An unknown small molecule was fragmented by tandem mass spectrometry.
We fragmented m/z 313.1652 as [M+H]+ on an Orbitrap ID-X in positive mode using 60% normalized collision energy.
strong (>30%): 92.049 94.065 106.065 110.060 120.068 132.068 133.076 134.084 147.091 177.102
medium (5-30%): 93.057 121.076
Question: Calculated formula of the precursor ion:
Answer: C17H21N4O2+
Question: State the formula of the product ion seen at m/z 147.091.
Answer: C9H11N2+
Question: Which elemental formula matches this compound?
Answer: C17H20N4O2
Question: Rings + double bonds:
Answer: 10
Question: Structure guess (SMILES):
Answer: c1ccc(C(=O)NCc2cccc(N3CCOCC3)n2)nc1C
